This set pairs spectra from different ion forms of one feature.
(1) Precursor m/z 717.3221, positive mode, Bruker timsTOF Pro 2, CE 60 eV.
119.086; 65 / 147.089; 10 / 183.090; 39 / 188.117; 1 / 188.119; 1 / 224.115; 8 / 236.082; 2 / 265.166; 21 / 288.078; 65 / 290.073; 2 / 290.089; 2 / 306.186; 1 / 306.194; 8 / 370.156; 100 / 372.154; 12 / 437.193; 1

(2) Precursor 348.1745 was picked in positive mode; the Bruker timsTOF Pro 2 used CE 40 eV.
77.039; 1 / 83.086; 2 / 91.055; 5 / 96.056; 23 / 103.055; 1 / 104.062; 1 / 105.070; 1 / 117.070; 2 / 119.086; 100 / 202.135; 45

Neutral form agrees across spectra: 347.1664 from 717.3221 as [2M+Na]+, 347.1672 from 348.1745 as [M+H]+.
Which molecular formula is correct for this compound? C18H25N3O2S
Fragment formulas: from the [M+H]+ precursor, 119.086 C9H11+; 96.056 C4H6N3+; 91.055 C7H7+
Putative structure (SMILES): C1CCCCC1n1c(C)nnc1S(=O)(=O)Cc1cc(C)cc(C)c1
Name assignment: 4-cyclohexyl-3-[(3,5-dimethylphenyl)methanesulfonyl]-5-methyl-4H-1,2,4-triazole
